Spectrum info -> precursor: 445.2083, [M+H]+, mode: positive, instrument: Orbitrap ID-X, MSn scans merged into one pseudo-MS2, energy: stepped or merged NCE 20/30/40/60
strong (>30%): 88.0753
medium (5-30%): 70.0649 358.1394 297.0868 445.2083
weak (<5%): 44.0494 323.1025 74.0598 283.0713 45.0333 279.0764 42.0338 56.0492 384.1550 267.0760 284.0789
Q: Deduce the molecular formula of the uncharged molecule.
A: C22H28N4O6
Q: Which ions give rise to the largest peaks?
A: 358.1394 C18H20N3O5+; 297.0868 C16H13N2O4+; 88.0753 C4H10NO+; 70.0649 C4H8N+; 44.0494 C2H6N+
Q: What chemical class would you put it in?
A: Benzenoids > Anthracenes > Anthraquinones
Q: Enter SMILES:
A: O=C1c2c(O)ccc(O)c2C(=O)c2c(NCCNCCO)ccc(NCCNCCO)c21
Q: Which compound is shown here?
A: mitoxantrone
